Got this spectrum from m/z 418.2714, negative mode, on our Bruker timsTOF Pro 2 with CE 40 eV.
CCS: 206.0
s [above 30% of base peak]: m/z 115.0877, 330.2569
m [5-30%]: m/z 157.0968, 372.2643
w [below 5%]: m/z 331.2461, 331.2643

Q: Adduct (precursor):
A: [M+HCOO]-
Q: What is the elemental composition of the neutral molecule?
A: C22H35N3O2
Q: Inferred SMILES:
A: CC(=O)NC(C(=O)NCc1ccccc1CN1CC(C)CC(C)C1)C(C)C
